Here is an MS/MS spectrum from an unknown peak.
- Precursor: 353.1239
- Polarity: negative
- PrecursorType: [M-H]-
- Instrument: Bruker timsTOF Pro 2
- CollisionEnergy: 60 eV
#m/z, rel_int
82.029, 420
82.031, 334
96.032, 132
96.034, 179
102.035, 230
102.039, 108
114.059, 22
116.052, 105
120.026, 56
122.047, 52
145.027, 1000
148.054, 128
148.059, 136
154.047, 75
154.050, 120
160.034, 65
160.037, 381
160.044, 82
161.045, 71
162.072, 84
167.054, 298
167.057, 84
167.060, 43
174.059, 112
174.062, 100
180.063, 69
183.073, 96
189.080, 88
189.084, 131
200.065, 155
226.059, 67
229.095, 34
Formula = C16H17F3N4O2
Groups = aniline nitrogen, urea, benzene ring, piperazine, trifluoromethyl
Smiles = Cc1cc(NC(=O)N2CCN(c3ccc(C(F)(F)F)cc3)CC2)no1
